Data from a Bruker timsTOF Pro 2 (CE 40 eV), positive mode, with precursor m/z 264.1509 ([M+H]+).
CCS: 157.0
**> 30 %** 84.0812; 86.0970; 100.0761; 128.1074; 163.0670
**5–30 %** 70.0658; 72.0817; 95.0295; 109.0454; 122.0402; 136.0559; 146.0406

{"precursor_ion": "C14H19FN3O+", "fragments": "163.0670 C9H8FN2+; 128.1074 C7H14NO+; 100.0761 C5H10NO+", "formula": "C14H18FN3O", "rdbe": "7", "groups": "tertiary amine, aniline nitrogen, nitrile, benzene ring, aryl fluoride", "smiles": "N#Cc1cc(F)ccc1NCCN1CCCOCC1", "name": "5-fluoro-2-{[2-(1,4-oxazepan-4-yl)ethyl]amino}benzonitrile"}
